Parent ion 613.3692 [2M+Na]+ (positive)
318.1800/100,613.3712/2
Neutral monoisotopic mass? 295.1896. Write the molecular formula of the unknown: C15H25N3O3. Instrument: Bruker timsTOF Pro 2. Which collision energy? 20 eV. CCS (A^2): 252.8.
